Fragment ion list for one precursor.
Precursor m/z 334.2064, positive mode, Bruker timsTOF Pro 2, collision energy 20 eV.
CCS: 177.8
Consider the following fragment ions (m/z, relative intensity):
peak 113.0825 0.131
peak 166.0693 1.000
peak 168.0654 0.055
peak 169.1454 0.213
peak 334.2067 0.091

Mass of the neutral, [M+H]+ basis: 334.2064 - 1.0073 = 333.1991 Da
Of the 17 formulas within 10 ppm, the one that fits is C17H27N5S (+1.2 ppm, RDBE 7).
Annotated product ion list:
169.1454 C8H17N4+, loss of C9H11NS
166.0693 C9H12NS+, loss of C8H16N4
113.0825 C4H9N4+, loss of C13H19NS
Identified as N-[(1-tert-butyl-1H-1,2,4-triazol-5-yl)methyl]-2-ethyl-N-methyl-4,5,6,7-tetrahydro-1,3-benzothiazol-7-amine (C17H27N5S); SMILES: CCc1nc2c(s1)C(N(C)Cc1ncnn1C(C)(C)C)CCC2
